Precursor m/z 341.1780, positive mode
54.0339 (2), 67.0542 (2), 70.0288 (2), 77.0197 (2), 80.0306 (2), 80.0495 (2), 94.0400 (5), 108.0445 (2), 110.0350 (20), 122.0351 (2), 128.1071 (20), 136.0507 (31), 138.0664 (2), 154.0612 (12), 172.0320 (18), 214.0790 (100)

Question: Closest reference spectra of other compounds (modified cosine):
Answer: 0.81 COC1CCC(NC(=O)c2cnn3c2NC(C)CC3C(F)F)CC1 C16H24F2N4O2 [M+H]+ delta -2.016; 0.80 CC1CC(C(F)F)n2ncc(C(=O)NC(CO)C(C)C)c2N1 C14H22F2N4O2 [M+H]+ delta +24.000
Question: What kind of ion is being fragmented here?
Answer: [M+H]+
Question: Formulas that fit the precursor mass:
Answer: C16H22F2N4O2 (-1.1 ppm), C17H26FN2O2P (-2.6 ppm), C15H26F2O6 (+2.9 ppm), C9H19F3N10O (+3.5 ppm); 22 CHNOPSFCl formulas within 5 ppm
Question: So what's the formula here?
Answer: C16H22F2N4O2
Question: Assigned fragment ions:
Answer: 214.0790 C9H10F2N3O+, 172.0320 C6H4F2N3O+, 136.0507 C6H6N3O+, 128.1071 C7H14NO+, 110.0350 C4H4N3O+
Question: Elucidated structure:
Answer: CC1CC(C(F)F)n2ncc(C(=O)N3CCOC4CCCC43)c2N1
Question: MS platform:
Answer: Orbitrap ID-X
Question: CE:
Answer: NCE 60%
